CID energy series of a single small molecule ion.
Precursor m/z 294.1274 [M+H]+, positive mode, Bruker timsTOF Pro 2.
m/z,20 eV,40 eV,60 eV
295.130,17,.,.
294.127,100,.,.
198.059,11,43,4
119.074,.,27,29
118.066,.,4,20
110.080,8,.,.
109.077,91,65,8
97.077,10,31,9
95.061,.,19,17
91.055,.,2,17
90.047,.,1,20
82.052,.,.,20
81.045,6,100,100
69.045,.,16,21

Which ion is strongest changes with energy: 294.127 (C14H20N3O2S+) at the low end, 81.045 (C4H5N2+) at the high end.
Assign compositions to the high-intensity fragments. 198.059 C9H12NO2S+; 119.074 C8H9N+; 118.066 C8H8N+; 109.077 C6H9N2+; 97.077 C5H9N2+; 95.061 C5H7N2+; 91.055 C7H7+; 90.047 C7H6+. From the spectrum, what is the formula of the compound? C14H19N3O2S. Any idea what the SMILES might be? CCn1nccc1CNc1ccc(C)c(S(C)(=O)=O)c1.
